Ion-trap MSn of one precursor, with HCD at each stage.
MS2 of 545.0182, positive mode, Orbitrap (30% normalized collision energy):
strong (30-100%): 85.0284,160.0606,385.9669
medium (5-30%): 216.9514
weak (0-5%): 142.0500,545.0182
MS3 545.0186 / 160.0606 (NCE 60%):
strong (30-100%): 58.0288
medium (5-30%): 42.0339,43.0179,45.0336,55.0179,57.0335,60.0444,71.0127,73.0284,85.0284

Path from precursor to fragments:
C18H19ClIN6O4+, minus C12H9ClIN5 gives C6H10NO4+
Which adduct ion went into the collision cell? [M+H]+. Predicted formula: C18H18ClIN6O4. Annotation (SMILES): CNC(=O)C1OC(n2cnc3c(NCc4cccc(I)c4)nc(Cl)nc32)C(O)C1O. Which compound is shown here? 2-Cl-IB-Meca.
